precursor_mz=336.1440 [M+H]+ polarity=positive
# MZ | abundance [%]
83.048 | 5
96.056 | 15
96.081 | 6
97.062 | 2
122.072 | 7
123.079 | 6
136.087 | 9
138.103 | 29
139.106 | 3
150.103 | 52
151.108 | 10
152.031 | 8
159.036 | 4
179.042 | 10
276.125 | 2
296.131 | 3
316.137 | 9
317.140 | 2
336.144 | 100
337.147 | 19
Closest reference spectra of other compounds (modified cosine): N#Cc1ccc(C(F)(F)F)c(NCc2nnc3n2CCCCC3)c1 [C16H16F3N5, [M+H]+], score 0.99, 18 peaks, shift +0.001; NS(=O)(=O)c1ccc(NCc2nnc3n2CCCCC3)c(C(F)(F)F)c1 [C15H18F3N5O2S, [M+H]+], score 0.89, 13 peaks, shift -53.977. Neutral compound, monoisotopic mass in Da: 335.1358. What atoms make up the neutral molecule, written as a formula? C16H16F3N5. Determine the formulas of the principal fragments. 179.042 C9H5F2N2+, 150.103 C8H12N3+, 138.103 C7H12N3+, 136.087 C7H10N3+, 96.056 C4H6N3+. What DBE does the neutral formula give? 10. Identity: 5-[({5H,6H,7H,8H,9H-[1,2,4]triazolo[4,3-a]azepin-3-yl}methyl)amino]-2-(trifluoromethyl)benzonitrile. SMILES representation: N#Cc1cc(NCc2nnc3n2CCCCC3)ccc1C(F)(F)F. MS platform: Bruker timsTOF Pro 2. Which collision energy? stepped 20/40/60 eV. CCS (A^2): 175.4.
